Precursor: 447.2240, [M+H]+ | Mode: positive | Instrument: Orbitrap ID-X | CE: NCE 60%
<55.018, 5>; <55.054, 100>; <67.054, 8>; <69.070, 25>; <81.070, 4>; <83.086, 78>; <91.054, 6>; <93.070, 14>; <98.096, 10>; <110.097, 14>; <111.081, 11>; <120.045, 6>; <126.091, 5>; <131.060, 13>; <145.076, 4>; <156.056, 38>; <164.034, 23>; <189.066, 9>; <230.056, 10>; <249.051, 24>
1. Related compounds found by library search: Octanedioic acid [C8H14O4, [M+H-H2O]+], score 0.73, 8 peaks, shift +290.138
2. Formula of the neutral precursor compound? C22H30N4O6
3. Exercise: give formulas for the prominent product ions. 156.056 C9H6N3+; 83.086 C6H11+; 55.054 C4H7+
4. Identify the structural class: Benzene and substituted derivatives / Phenylcarbamic acid esters
5. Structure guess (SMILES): c1c(C(=O)NCCCCCCC(=O)NO)noc1-c1ccc(NC(=O)OC(C)(C)C)cc1
